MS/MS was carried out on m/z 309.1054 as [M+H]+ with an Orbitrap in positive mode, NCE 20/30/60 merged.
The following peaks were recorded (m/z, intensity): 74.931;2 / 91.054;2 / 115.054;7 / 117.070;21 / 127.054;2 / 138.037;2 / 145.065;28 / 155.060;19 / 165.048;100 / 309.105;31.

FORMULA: C18H16N2OS
SMILES: Cc1ccc2nc(NC(=O)C3CC3c3ccccc3)sc2c1
